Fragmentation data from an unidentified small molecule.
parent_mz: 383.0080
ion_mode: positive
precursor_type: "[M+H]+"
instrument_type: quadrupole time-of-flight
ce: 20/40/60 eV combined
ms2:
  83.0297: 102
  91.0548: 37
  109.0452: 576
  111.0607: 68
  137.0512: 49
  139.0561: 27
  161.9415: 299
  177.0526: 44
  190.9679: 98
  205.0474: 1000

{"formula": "C13H10ClF3N2O4S", "smiles": "C(F)(F)(F)Oc1cccc(OC)c1CNC(=O)c1snc(O)c1Cl"}
